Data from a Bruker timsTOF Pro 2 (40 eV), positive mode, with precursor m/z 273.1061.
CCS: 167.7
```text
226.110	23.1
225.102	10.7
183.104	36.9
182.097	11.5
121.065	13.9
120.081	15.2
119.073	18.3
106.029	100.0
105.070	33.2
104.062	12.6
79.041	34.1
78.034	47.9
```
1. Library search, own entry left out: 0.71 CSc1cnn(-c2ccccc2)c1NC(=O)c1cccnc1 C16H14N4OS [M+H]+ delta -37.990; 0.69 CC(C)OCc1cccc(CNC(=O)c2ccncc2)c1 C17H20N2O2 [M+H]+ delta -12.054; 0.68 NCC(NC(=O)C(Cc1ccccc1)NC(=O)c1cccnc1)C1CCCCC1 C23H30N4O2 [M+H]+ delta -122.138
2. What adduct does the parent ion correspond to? [M+H]+
3. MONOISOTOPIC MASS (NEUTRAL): 272.0983
4. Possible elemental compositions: C15H16N2OS (+1.8 ppm), C13H21O2PS (-4.3 ppm), C9H19Cl2FN4 (+6.4 ppm), C10H16F4N2S (+6.6 ppm), C17H17ClO (+7.5 ppm); 31 CHNOPSFCl formulas within 10 ppm
5. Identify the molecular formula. C15H16N2OS
6. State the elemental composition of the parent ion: C15H17N2OS+
7. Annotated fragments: 226.110 C14H14N2O+, 120.081 C8H10N+, 119.073 C8H9N+, 106.029 C6H4NO+, 105.070 C8H9+, 104.062 C8H8+, 79.041 C5H5N+, 78.034 C5H4N+
8. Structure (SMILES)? CSCc1cccc(CNC(=O)c2ccncc2)c1
